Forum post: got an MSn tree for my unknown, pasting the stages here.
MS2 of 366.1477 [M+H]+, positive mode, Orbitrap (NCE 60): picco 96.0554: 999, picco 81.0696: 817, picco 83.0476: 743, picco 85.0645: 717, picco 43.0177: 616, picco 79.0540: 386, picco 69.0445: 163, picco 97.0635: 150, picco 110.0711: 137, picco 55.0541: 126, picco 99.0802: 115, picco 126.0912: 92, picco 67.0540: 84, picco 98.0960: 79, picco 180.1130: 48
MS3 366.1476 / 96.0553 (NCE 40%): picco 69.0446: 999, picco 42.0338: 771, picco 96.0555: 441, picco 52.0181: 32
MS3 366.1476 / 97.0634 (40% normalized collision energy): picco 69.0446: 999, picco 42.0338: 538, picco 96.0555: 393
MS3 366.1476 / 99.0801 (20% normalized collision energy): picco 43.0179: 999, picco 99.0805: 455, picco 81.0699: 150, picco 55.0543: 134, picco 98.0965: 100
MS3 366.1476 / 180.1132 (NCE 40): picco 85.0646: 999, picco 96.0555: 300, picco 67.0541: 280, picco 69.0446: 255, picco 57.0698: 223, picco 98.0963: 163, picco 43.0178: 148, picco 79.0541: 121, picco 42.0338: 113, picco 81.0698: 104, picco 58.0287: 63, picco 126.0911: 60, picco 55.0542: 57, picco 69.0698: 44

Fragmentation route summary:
C17H24N3O4S+, minus C13H18O4S gives C4H6N3+
C17H24N3O4S+, minus C13H17O4S gives C4H7N3+
C17H24N3O4S+, minus C11H13N3O3S gives C6H11O+
C17H24N3O4S+, minus C8H10O3S gives C9H14N3O+
formula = C17H23N3O4S
smiles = O=S(=O)(CCOc1ccccc1)Nc1cnn(CC2CCCCO2)c1
